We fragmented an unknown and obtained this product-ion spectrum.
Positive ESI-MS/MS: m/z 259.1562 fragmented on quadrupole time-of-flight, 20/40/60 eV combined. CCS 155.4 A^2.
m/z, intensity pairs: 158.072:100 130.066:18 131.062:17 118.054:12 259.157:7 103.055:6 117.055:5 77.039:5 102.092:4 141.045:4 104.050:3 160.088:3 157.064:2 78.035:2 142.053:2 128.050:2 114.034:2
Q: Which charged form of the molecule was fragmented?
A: [M+H]+
Q: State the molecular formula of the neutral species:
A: C14H18N4O
Q: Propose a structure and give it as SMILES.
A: c1cncc(-c2n[nH]cc2CNCC2CCOC2)c1
